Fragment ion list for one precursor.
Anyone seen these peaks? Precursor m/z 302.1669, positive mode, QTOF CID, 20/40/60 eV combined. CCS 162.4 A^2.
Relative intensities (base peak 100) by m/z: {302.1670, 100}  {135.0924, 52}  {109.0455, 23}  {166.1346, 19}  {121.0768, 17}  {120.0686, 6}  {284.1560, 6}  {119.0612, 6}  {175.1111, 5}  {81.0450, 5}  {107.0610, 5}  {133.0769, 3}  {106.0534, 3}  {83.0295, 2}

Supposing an [M+H]+ ion, M works out to 302.1669 - 1.0073 = 301.1596 Da.
Formula: C17H20FN3O, +1.9 ppm, RDBE 9 (one of 21 candidates at 10 ppm).
Fragment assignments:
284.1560 C17H19FN3+, loss of water (H2O)
120.0686 C7H8N2+, loss of C10H13FNO
109.0455 C7H6F+, loss of C10H15N3O; fluorobenzyl
81.0450 C4H5N2+, loss of C13H16FNO
Observed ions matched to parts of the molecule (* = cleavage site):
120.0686 *C1CCn2ccnc2C1
109.0455 *Cc1cccc(F)c1
This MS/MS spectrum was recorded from C1(CN(C)C(=O)Cc2cccc(F)c2)CCn2ccnc2C1, which has the formula C17H20FN3O.
